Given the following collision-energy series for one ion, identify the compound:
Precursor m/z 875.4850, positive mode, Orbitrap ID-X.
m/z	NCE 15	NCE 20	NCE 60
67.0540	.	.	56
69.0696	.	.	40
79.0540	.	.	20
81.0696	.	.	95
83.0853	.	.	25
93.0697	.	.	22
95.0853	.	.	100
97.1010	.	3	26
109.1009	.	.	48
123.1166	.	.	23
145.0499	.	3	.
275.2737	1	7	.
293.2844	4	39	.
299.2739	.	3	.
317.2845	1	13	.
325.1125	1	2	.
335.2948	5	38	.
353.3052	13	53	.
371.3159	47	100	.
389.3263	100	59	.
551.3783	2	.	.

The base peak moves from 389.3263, C22H45O5+, at the lowest energy to 95.0853, C7H11+, at the highest.
Question: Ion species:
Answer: [M+H]+
Question: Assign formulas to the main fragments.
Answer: 389.3263 C22H45O5+, 371.3159 C22H43O4+, 123.1166 C9H15+, 109.1009 C8H13+, 97.1010 C7H13+, 95.0853 C7H11+, 93.0697 C7H9+, 83.0853 C6H11+
Question: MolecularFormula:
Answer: C40H74O20
Question: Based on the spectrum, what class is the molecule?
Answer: Lipids and lipid-like molecules > Fatty Acyls > Fatty acyl glycosides
Question: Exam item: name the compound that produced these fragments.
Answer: 3,15,21-tris[[(2R,3R,4S,5S,6R)-3,4,5-trihydroxy-6-(hydroxymethyl)oxan-2-yl]oxy]docosanoic acid
Question: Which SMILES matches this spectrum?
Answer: CC(CCCCCC(CCCCCCCCCCCC(CC(=O)O)OC1OC(CO)C(O)C(O)C1O)OC1OC(CO)C(O)C(O)C1O)OC1OC(CO)C(O)C(O)C1O
